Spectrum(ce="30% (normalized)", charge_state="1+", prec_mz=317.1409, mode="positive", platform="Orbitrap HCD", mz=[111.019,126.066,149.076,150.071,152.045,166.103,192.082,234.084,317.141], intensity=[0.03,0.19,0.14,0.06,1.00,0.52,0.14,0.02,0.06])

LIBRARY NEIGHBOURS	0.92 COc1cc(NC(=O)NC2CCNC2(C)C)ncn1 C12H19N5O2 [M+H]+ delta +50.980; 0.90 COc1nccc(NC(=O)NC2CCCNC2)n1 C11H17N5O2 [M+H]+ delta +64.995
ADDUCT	[M+H]+
NEUTRAL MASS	316.1336
FORMULA	C16H17FN4O2
PRECURSOR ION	C16H18FN4O2+
FRAGMENTS	166.103 C10H13FN+, 152.045 C6H6N3O2+, 126.066 C5H8N3O+
SMILES	COc1cc(NC(=O)N2CCc3cccc(F)c3C2C)ncn1
